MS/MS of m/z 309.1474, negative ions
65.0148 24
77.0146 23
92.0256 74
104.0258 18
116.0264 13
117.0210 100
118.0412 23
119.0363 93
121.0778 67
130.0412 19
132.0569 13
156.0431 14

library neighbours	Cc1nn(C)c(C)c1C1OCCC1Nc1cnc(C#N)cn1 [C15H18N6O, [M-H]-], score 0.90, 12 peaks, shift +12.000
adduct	[M-H]-
formula	C16H18N6O
fragments	119.0363 C5H3N4-; 117.0210 C5HN4-; 92.0256 C4H2N3-
groups	nitrile; pyrazole
smiles	N#Cc1cnc(NC2CCOC2c2cnn(CC3CC3)c2)cn1
instrument	Bruker timsTOF Pro 2
collision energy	60 eV
ccs	177.6
